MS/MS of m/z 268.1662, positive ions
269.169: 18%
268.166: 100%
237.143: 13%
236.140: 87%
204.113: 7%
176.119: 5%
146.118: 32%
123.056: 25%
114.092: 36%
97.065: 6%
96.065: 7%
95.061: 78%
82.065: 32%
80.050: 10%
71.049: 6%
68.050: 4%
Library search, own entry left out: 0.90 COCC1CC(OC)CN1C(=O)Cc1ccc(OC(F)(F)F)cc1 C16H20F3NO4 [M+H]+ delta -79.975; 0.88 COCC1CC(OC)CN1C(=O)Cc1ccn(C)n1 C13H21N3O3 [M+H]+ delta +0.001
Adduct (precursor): [M+H]+
Monoisotopic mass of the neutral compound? 267.1583
What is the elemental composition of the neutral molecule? C13H21N3O3
Note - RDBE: 5
Candidate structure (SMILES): COCC1CC(OC)CN1C(=O)Cc1ccnn1C
Title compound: 1-[(2S,4R)-4-methoxy-2-(methoxymethyl)pyrrolidin-1-yl]-2-(1-methyl-1H-pyrazol-5-yl)ethan-1-one
Instrument: Bruker timsTOF Pro 2
CE: stepped 20/40/60 eV
CCS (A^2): 163.1
